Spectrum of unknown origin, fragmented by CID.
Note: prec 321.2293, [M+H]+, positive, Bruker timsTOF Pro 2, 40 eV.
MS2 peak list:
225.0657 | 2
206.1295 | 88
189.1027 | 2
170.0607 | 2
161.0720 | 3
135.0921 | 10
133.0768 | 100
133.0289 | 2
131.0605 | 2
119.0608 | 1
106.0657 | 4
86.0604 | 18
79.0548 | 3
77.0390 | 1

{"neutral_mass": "320.2212", "precursor_ion": "C17H29N4O2+", "formula": "C17H28N4O2", "rdbe": "6", "groups": "amide; pyrazole", "smiles": "CCC(CC)C(=O)NC1CCCc2cn(CC(=O)N(C)C)nc21"}
